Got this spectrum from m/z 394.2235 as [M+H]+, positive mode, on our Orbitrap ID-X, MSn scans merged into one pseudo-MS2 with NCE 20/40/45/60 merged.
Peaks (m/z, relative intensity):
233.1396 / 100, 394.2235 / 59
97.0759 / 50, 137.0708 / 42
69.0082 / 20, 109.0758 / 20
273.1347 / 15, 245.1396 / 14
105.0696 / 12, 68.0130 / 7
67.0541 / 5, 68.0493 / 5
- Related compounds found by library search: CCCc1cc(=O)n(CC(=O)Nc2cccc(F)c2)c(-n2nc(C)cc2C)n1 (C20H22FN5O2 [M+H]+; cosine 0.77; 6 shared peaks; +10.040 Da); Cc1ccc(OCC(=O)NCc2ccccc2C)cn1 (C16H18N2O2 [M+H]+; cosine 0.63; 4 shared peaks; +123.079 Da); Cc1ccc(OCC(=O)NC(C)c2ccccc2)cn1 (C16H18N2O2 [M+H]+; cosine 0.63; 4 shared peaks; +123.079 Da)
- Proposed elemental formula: C22H27N5O2
- Substructure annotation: amide; benzene ring; pyrazole; pyrimidine
- Which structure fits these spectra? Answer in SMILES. CCCc1cc(=O)n(CC(=O)NCCc2ccccc2)c(-n2nc(C)cc2C)n1
